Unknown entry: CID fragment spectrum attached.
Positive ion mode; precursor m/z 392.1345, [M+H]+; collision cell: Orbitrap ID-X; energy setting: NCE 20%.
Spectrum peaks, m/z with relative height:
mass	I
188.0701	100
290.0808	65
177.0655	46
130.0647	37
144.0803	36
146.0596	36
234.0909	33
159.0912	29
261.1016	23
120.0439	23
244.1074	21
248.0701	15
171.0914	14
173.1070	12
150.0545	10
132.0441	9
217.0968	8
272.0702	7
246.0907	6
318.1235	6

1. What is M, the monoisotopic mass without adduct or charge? 391.1281
2. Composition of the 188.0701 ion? C11H10NO2+
3. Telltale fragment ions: 159.0912 = tryptophan immonium, 130.0647 = indolylmethyl (quinolinium)
4. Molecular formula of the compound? C20H17N5O4
5. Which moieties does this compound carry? carboxylic acid; amide; benzene ring; indole
6. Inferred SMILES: O=C(Cn1nnc2ccccc2c1=O)NC(Cc1c[nH]c2ccccc12)C(=O)O
